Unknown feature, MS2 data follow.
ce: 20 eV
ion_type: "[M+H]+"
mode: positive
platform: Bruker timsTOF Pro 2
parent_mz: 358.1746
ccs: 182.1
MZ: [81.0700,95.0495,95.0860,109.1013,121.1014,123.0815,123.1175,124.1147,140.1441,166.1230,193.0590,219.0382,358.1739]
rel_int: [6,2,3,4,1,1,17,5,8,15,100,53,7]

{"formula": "C17H22F3N3O2", "smiles": "CC(C)C1N(C(=O)Nc2cccn(CC(F)(F)F)c2=O)CC12CCC2"}
